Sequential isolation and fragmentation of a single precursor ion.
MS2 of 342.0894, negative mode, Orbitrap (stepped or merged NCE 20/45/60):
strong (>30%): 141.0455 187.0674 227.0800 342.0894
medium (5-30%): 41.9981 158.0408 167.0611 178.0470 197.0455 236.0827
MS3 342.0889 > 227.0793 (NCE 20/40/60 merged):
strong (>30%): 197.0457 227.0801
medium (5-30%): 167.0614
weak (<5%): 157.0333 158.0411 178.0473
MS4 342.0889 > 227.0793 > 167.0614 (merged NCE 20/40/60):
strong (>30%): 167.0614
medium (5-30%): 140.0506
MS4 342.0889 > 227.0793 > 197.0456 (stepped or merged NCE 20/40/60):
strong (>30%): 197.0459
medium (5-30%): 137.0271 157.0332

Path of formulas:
C15H15F3N3OS- -(C4H5NOS)-> C11H10F3N2- -(F3H3)-> C11H7N2-
C15H15F3N3OS- -(C4H5NOS)-> C11H10F3N2- -(CH4N)-> C10H6F3N-
1. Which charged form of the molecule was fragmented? [M-H]-
2. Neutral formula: C15H16F3N3OS
3. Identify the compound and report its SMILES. O=C(NCCc1c(C(F)(F)F)[nH]c2ccccc12)C1CSCN1
